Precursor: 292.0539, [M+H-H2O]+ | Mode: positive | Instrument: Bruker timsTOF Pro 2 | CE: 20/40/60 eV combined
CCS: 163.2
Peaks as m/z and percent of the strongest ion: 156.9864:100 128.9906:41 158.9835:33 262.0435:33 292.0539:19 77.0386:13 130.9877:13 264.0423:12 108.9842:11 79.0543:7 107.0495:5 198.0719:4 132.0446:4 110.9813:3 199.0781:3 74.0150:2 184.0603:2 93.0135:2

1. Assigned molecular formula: C15H13ClFNO3
2. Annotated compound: 3-chloro-2-fluoro-N-[3-(hydroxymethyl)-4-methoxyphenyl]benzamide
3. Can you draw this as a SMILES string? COc1ccc(NC(=O)c2cccc(Cl)c2F)cc1CO
